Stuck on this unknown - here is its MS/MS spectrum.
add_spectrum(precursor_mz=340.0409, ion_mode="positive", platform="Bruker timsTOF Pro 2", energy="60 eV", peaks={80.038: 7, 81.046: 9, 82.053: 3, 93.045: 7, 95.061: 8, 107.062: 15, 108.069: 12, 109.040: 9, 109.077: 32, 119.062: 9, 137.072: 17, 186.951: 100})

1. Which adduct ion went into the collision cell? [M+H]+
2. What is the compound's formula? C12H14BrN5O2
3. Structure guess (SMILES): Cn1cc(Br)c(C(=O)NC2(c3ncc[nH]3)CCOC2)n1
4. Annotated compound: 4-bromo-N-[3-(1H-imidazol-2-yl)oxolan-3-yl]-1-methyl-1H-pyrazole-3-carboxamide
